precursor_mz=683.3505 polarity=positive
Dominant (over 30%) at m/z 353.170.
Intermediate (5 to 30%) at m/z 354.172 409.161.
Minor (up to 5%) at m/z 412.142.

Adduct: [2M+Na]+
Neutral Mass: 330.1804
Formula: C16H22N6O2
Precursor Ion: C32H44N12NaO4+
Instrument: Bruker timsTOF Pro 2
Collision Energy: 20 eV
Ccs: 261.6
